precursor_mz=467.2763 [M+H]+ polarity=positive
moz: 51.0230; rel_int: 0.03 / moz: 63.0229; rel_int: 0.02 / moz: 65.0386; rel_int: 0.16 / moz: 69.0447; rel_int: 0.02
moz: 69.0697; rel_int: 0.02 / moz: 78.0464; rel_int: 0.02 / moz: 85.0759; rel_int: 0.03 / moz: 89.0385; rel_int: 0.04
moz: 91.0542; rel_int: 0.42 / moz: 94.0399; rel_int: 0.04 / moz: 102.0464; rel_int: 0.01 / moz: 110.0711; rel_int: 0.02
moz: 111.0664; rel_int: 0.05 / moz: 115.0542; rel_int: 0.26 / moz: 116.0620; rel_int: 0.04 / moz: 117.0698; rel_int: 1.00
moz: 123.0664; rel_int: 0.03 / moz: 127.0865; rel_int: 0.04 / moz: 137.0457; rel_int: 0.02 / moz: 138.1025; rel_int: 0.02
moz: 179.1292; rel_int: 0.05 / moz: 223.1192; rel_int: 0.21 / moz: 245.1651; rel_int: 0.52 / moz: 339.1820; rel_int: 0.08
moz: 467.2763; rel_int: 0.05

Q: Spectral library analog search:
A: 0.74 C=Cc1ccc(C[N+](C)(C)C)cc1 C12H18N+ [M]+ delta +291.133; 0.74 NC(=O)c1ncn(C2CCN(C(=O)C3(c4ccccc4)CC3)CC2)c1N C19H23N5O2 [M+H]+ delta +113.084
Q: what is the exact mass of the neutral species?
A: 466.2692
Q: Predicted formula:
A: C25H34N6O3
Q: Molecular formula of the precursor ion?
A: C25H35N6O3+
Q: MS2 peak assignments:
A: 245.1651 C15H21N2O+; 117.0698 C9H9+; 91.0542 C7H7+
Q: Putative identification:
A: Mutant IDH1 inhibitor
Q: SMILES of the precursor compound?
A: CC(=O)N1CCN(Cc2ccc(C(C)Nc3nccc(N4C(=O)OCC4C(C)C)n3)cc2)CC1
Q: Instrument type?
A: Orbitrap ID-X, MSn scans merged into one pseudo-MS2
Q: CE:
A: stepped or merged NCE 20/30/40/60
